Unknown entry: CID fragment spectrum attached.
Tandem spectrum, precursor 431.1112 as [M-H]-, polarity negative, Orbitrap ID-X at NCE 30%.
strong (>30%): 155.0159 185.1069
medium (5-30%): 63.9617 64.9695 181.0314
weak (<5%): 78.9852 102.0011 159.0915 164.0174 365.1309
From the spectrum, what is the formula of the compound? C21H24N2O4S2. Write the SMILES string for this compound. Cc1ccc(S(=O)(=O)C2CS(=O)(=O)CC2NCCc2c[nH]c3ccccc23)cc1.
